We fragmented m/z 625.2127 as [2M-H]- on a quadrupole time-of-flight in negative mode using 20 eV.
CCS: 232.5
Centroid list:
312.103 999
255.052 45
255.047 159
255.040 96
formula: C13H19N3O4S
